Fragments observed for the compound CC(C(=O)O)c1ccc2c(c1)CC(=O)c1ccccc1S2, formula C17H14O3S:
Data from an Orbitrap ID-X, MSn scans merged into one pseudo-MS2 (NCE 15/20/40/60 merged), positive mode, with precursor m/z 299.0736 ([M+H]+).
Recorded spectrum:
picco 299.0738 int. 10 = C17H15O3S+ / picco 253.0677 int. 63 = C16H13OS+ / picco 225.0730 int. 100 = C15H13S+ / picco 224.0653 int. 23 = C15H12S+ / picco 223.0574 int. 73 = C15H11S+ / picco 210.0497 int. 12 = C14H10S+ / picco 197.0417 int. 12 = C13H9S+ / picco 196.0339 int. 9 = C13H8S+ / picco 192.0931 int. 16 = C15H12+ / picco 191.0853 int. 17 = C15H11+ / picco 184.0340 int. 13 = C12H8S+ / picco 165.0698 int. 14 = C13H9+
